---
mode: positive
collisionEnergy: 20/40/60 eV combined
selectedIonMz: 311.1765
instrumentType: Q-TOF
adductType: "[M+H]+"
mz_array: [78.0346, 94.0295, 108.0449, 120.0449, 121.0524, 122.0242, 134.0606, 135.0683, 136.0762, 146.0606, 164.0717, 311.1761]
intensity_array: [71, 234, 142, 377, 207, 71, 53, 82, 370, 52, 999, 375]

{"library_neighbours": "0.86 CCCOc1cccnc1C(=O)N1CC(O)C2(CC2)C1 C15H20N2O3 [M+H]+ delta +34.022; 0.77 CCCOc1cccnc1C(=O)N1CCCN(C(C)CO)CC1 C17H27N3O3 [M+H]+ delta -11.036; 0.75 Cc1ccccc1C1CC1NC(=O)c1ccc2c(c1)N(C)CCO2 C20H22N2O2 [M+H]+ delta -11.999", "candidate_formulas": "C17H27O3P (-1.8 ppm), C9H23FN8OS (-2.4 ppm), C19H22N2O2 (+3.5 ppm), C16H26ClF3 (+5.5 ppm), C11H26N4O4S (+5.6 ppm); 25 CHNOPSFCl formulas within 10 ppm", "formula": "C19H22N2O2", "fragments": "164.0717 C9H10NO2+; 136.0762 C8H10NO+; 120.0449 C7H6NO+", "groups": "amide, benzene ring, pyridine", "name": "5,6-dimethyl-1-(3-propoxypyridine-2-carbonyl)-2,3-dihydro-1H-indole", "smiles": "CCCOc1cccnc1C(=O)N1CCc2cc(C)c(C)cc21"}
